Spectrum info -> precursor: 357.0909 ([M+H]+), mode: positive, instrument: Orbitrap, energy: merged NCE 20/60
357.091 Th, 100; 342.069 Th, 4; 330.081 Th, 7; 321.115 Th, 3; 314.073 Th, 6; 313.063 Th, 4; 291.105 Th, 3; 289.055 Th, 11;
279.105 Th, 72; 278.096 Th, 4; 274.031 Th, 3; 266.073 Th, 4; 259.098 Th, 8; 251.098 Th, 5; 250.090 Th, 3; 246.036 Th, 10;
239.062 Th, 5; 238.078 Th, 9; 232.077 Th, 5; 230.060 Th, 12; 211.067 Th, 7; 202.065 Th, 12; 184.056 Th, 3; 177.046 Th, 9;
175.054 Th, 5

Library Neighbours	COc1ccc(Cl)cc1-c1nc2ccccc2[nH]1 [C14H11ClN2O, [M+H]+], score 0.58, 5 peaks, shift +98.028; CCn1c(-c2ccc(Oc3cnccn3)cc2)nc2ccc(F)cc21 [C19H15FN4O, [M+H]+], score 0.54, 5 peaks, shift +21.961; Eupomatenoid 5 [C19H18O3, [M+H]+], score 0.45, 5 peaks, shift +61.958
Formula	C18H14ClFN4O
Class	Organoheterocyclic compounds > Benzodiazepines > 1,4-benzodiazepines
Groups	methoxy; benzene ring; aryl fluoride; aryl chloride
Smiles	COc1cc2c(cc1F)C(c1ccccc1Cl)=NC1=C(C)NNC1=N2
